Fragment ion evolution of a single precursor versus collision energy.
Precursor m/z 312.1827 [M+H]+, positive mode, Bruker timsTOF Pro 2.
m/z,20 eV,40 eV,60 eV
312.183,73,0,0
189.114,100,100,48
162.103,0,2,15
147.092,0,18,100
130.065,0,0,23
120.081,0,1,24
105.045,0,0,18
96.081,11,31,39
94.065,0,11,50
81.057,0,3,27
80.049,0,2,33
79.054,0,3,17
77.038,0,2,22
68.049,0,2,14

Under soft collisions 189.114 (C10H13N4+) leads; under hard collisions 147.092 (C9H11N2+) leads.
{"formula": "C17H21N5O", "smiles": "c1(-c2noc(C34CCC3CNC4)n2)ccc(N2CCCC2)cn1"}
